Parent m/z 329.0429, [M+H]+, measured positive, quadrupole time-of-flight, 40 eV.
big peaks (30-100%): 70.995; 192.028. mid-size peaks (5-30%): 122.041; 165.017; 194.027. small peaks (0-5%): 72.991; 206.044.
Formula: C13H13FN2O3S2
Smiles: CNC(=O)CS(=O)(=O)Cc1csc(-c2ccc(F)cc2)n1
